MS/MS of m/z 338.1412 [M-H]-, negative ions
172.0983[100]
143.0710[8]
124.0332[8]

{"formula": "C17H22FNO5", "smiles": "COc1ccc(CC(=O)NCC(C(=O)O)C2CCOCC2)cc1F", "instrument": "Bruker timsTOF Pro 2", "collision_energy": "40 eV", "ccs": "179.4"}
